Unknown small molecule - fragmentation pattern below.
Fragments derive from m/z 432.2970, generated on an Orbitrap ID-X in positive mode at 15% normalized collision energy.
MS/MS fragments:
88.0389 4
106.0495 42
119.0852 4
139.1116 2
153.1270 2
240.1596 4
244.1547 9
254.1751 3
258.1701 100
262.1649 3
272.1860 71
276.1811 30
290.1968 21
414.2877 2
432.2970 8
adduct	[M+H]+
formula	C22H41NO7
smiles	C(C)(CC)CCC(O)CC(=O)OC(CCCCC(C)C)CC(=O)NC(CO)C(=O)O
